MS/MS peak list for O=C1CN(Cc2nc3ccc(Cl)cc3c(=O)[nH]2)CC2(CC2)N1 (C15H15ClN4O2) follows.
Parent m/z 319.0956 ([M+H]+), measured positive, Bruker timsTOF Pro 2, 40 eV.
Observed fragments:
# MAJOR [>30%]
111.0925; 139.0875; 82.0657
# MODERATE [5-30%]
97.0768; 193.0174; 222.0436; 195.0331; 207.0332; 181.0178; 82.0535; 125.0718; 178.0061
CCS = 174.5
